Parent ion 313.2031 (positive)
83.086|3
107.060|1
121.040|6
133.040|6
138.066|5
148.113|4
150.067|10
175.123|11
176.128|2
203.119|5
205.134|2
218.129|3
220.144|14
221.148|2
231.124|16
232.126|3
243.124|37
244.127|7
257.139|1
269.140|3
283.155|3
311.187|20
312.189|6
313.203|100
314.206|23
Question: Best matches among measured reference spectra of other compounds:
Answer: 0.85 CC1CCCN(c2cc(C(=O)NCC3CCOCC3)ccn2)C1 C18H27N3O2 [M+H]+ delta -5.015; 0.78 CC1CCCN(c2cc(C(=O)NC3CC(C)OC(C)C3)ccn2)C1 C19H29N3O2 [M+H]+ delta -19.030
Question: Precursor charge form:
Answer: [M+H]+
Question: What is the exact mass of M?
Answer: 312.1950
Question: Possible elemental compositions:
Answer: C18H24N4O (+2.6 ppm), C17H29ClN2O (-3.3 ppm), C18H32S2 (+4.1 ppm), C12H26F2N4O3 (-4.7 ppm); 19 CHNOPSFCl formulas within 10 ppm
Question: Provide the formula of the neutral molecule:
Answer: C18H24N4O
Question: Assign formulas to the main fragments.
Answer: 243.124 C13H15N4O+; 231.124 C12H15N4O+; 220.144 C12H18N3O+
Question: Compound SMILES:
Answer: CC1CCCN(c2cc(C(=O)NC3CCC(C#N)C3)ccn2)C1
Question: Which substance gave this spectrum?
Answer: rac-N-[(1R,3S)-3-cyanocyclopentyl]-2-(3-methylpiperidin-1-yl)pyridine-4-carboxamide
Question: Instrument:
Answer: Bruker timsTOF Pro 2
Question: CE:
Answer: 40 eV
Question: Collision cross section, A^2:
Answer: 178.9
